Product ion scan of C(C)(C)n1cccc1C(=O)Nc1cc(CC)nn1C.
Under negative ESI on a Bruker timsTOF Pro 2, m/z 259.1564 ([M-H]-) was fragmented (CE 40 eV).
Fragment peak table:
**≤ 5 %** 122.071 [C6H8N3-], 94.040 [C4H4N3-]
**> 30 %** 217.110 [C11H13N4O-], 124.087 [C6H10N3-], 109.065, 66.036 [C4H4N-]
Collision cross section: 168.9
